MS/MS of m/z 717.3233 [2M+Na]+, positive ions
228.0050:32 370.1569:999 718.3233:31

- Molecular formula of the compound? C18H25N3O2S
- Total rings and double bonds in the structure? 8
- Instrument: Bruker timsTOF Pro 2
- Which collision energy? stepped 20/40/60 eV
- CCS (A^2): 270.2
